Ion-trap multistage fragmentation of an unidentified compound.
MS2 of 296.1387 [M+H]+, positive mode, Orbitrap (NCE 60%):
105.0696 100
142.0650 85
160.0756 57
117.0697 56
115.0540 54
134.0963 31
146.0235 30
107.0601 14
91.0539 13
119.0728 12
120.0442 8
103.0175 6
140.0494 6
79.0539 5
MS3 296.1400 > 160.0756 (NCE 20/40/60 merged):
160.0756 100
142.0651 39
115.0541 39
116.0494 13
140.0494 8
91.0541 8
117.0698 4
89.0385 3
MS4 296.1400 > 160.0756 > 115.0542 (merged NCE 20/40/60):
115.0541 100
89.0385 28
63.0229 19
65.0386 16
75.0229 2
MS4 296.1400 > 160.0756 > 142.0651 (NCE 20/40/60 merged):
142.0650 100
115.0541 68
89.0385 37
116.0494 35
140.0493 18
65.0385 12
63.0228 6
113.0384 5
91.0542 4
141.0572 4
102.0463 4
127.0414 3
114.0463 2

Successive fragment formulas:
C17H18N3O2+ -(C7H8N2O)-> C10H10NO+ -(CH3NO)-> C9H7+
C17H18N3O2+ -(C7H8N2O)-> C10H10NO+ -(H2O)-> C10H8N+
{"formula": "C17H17N3O2", "smiles": "NC(=O)c1ccc(NC(=O)N2CCc3ccccc3C2)cc1"}
